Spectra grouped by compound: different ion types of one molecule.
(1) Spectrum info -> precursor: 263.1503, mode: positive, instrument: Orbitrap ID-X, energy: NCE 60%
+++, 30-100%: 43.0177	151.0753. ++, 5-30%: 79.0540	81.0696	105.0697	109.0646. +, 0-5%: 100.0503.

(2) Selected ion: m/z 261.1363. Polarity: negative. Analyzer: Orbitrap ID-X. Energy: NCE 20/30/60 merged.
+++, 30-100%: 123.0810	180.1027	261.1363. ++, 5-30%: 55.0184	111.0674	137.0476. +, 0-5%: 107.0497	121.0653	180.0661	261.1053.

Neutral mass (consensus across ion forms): 262.1430 from 263.1503 as [M+H]+, 262.1436 from 261.1363 as [M-H]-
Elemental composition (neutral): C13H18N4O2
Can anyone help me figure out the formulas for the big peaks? from the [M-H]- precursor, 180.1027 C10H14NO2-; 137.0476 C5H5N4O-; 111.0674 C4H7N4-; 55.0184 C3H3O-
SMILES: Cc1oc(C(C)C)cc1C(=O)N(C)Cc1ncn[nH]1
